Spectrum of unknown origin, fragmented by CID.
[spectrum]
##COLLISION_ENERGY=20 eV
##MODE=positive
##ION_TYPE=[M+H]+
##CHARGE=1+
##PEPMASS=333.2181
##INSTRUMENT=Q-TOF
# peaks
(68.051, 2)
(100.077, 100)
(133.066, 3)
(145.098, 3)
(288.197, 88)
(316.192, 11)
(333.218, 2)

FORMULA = C19H28N2O3
SMILES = COC1CC(C(N)=O)N(C(=O)CCc2ccc(C(C)(C)C)cc2)C1
